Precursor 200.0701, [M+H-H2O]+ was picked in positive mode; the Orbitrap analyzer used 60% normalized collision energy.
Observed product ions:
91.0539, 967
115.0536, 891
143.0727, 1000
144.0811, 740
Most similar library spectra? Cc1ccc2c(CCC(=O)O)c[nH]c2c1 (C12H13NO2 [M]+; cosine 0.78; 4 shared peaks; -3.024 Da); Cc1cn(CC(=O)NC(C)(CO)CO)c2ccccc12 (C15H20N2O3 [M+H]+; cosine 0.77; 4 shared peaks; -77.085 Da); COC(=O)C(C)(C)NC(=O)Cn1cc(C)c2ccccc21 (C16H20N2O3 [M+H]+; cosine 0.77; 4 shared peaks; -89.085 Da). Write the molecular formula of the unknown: C12H11NO3. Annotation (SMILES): Cc1cc(C)c2[nH]cc(C(=O)O)c(=O)c2c1.
